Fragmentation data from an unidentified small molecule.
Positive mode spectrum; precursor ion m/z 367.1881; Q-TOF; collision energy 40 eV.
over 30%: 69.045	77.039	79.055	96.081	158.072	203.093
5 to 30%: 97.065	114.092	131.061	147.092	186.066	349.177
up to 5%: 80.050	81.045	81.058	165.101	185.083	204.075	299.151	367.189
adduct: [M+H]+
formula: C19H22N6O2
smiles: O=C(Cc1ccc(-n2cnnc2)cc1)NC1CC(Cn2cccn2)CC1O
name: rac-N-[(1R,2R)-2-hydroxy-4-[(1H-pyrazol-1-yl)methyl]cyclopentyl]-2-[4-(4H-1,2,4-triazol-4-yl)phenyl]acetamide
